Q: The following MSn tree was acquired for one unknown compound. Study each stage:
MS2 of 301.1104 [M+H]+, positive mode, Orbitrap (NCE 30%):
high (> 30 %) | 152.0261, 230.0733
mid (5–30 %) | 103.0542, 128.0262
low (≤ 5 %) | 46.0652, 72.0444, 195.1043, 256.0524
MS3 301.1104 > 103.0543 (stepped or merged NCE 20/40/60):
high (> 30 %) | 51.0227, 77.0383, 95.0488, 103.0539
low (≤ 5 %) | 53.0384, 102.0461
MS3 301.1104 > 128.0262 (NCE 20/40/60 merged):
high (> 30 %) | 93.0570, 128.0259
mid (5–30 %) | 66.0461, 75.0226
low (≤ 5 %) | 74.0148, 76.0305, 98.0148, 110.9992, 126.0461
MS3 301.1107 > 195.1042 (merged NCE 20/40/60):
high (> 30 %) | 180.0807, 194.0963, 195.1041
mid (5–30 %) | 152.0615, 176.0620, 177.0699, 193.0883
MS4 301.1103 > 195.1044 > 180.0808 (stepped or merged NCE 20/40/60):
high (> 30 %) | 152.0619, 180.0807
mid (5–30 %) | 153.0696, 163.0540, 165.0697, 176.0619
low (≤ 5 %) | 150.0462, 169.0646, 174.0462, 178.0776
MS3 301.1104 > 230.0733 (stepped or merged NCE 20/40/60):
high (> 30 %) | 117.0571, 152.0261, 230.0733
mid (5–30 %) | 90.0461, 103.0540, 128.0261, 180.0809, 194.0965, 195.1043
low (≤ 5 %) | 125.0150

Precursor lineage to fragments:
C17H18ClN2O+ -(C9H11ClN2O)-> C8H7+
C17H18ClN2O+ -(C11H11NO)-> C6H7ClN+
C17H18ClN2O+ -(C3H5ClNO)-> C14H13N+ -(CH3)-> C13H10N+
C17H18ClN2O+ -(C3H5NO)-> C14H13ClN+
FORMULA: C17H17ClN2O
CLASS: Organoheterocyclic compounds / Benzoxazines
SMILES: CCN=C1Nc2ccc(Cl)cc2C(C)(c2ccccc2)O1
